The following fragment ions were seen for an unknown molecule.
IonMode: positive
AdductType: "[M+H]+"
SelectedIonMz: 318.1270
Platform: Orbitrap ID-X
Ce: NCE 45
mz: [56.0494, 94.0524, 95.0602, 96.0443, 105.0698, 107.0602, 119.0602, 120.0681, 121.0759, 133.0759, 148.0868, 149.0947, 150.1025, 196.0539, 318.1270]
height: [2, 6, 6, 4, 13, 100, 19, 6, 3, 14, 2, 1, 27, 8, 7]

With [M+H]+ as the ion type, we get M = 318.1270 - 1.0073 = 317.1197.
5 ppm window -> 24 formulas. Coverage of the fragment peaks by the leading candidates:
C16H19N3O2S -0.2 ppm, 100%
C13H17F2N3O4 +3.2 ppm, 100%
C13H20FN3O3S -3.8 ppm, 100%
Candidates C16H19N3O2S and C13H17F2N3O4 explain the spectrum equally; C16H19N3O2S is correct (-0.2 ppm, RDBE 9).
Subformula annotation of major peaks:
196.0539 C8H10N3OS+, loss of C8H10O
150.1025 C8H12N3+, loss of C8H8O2S
133.0759 C8H9N2+, loss of C8H11NO2S
120.0681 C7H8N2+, loss of C9H12NO2S
119.0602 C7H7N2+, loss of C9H13NO2S
107.0602 C6H7N2+, loss of C10H13NO2S
105.0698 C8H9+, loss of C8H11N3O2S
95.0602 C5H7N2+, loss of C11H13NO2S
94.0524 C5H6N2+, loss of C11H14NO2S
The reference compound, O=S(=O)(CCc1ccccc1)NC1CN(c2ccccn2)C1, has the formula C16H19N3O2S.
